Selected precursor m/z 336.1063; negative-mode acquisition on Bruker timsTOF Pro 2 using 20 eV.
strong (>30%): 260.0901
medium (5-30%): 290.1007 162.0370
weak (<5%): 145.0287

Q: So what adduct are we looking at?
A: [M+HCOO]-
Q: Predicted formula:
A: C13H16F3NO3
Q: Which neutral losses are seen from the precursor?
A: CH2O2 (formic acid from the adduct) to 290.1007
Q: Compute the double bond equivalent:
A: 5
Q: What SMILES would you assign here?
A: CC(C)(O)C(=O)NC(CO)c1ccccc1C(F)(F)F
Q: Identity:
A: 2-hydroxy-N-{2-hydroxy-1-[2-(trifluoromethyl)phenyl]ethyl}-2-methylpropanamide
